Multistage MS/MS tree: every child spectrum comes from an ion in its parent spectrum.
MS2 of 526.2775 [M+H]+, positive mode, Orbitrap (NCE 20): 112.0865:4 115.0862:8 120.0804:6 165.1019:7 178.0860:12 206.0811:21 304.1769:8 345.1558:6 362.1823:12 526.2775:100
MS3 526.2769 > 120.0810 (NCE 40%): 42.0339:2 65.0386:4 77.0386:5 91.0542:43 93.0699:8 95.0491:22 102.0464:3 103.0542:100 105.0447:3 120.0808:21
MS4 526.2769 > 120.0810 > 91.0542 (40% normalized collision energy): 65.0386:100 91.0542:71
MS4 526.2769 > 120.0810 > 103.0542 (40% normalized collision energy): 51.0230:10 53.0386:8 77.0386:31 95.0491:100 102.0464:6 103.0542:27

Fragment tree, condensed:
C26H36N7O5+ -(C18H26N6O5)-> C8H10N+ -(CH3N)-> C7H7+
C26H36N7O5+ -(C18H26N6O5)-> C8H10N+ -(H3N)-> C8H7+
Proposed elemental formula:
C26H35N7O5
Any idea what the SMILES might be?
CC(=O)NC(Cc1ccc(O)cc1)C(=O)NC(CCCN=C(N)N)C(=O)NC(Cc1ccccc1)C(N)=O
Which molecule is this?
DTP3
